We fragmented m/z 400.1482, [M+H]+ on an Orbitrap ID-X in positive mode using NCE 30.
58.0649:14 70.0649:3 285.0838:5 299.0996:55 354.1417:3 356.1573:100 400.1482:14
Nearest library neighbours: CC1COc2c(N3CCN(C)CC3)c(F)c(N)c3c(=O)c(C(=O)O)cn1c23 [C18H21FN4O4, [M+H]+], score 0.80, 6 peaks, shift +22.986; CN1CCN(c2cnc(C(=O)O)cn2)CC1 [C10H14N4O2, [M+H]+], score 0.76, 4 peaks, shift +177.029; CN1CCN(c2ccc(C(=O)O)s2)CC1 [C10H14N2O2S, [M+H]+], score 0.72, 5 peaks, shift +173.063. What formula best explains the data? C21H19F2N3O3. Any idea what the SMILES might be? Fc1ccc(-n2cc(C(=O)O)c(=O)c3cc(F)c(N4CCN(C)CC4)cc32)cc1. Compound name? Difloxacin.
